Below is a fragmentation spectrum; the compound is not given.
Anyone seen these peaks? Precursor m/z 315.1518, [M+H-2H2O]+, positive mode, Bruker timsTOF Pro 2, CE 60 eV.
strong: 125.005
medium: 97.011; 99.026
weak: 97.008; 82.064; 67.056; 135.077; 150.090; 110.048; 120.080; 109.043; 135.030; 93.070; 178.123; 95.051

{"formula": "C18H26N2O3S", "smiles": "COC(C)(C(=O)N1CCC(NC(=O)c2ccc(C)s2)CC1)C1CC1"}
